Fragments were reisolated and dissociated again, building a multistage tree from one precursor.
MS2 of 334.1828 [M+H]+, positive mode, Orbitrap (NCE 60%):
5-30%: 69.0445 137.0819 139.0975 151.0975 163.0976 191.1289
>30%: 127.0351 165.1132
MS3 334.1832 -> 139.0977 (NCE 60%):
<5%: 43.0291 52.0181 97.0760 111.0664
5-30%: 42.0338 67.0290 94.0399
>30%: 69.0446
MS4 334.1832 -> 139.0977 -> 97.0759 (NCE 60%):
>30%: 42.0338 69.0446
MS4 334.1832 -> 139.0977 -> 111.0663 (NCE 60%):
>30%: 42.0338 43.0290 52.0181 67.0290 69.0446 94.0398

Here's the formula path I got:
C17H22F2N5+ -(C11H11F2N)-> C6H11N4+ -(CH2N2)-> C5H9N2+
C17H22F2N5+ -(C11H11F2N)-> C6H11N4+ -(C2H4)-> C4H7N4+
FORMULA: C17H21F2N5
SMILES: CCNc1ccnc(N2CCN(Cc3ccc(F)c(F)c3)CC2)n1
